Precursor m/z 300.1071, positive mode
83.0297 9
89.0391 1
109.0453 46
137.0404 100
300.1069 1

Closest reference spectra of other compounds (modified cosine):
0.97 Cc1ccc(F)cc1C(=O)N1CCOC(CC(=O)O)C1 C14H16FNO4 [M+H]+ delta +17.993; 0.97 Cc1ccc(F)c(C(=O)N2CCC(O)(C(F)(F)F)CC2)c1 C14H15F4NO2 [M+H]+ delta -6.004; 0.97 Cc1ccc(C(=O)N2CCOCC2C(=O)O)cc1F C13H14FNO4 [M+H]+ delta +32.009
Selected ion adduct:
[M+H]+
Neutral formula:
C14H18FNO3S
What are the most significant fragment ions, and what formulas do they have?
137.0404 C8H6FO+, 109.0453 C7H6F+
Peaks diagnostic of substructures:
109.0453 = fluorobenzyl
Which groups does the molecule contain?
amide, sulfone, benzene ring, aryl fluoride
Annotation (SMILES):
Cc1cc(F)ccc1C(=O)N1CCC(C)S(=O)(=O)CC1
Which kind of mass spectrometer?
Bruker timsTOF Pro 2
Which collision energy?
20/40/60 eV combined
Collision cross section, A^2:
163.9
